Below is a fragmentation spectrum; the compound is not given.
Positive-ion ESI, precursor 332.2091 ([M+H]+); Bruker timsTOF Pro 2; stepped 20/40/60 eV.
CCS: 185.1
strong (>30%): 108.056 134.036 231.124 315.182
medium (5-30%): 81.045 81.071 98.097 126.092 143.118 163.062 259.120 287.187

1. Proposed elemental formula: C17H25N5O2
2. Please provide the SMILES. C1CCCC1(CNC(=O)Nc1cc(C#N)cn1C(C)(C)C)C(N)=O
